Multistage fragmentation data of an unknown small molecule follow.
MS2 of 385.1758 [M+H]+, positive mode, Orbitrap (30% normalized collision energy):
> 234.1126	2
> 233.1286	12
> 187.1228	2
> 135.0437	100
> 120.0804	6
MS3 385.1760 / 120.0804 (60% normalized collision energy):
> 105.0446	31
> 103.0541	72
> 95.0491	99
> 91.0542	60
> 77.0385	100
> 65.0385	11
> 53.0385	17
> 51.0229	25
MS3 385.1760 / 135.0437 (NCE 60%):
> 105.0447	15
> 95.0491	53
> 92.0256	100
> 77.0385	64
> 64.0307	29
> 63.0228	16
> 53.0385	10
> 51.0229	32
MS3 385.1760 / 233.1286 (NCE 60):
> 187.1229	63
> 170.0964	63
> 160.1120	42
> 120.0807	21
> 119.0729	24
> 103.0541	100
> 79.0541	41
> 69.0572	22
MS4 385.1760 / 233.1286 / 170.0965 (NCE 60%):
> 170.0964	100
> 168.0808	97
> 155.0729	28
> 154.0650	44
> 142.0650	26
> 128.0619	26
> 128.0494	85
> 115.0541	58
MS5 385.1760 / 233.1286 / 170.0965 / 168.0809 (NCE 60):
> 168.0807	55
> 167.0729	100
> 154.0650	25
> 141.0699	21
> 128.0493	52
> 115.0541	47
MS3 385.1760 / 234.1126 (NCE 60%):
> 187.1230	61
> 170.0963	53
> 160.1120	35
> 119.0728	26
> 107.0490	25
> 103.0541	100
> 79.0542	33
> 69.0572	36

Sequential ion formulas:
C21H25N2O5+, minus C13H15NO5 gives C8H10N+
C21H25N2O5+, minus C13H18N2O3 gives C8H7O2+
C21H25N2O5+, minus C8H8O3 gives C13H17N2O2+, minus CH5NO2 gives C12H12N+, minus H2 gives C12H10N+
C21H25N2O5+, minus C8H9NO2 gives C13H16NO3+
Formula	C21H24N2O5
Smiles	COc1ccc(C(=O)NCCCC(=O)NC(Cc2ccccc2)C(=O)O)cc1
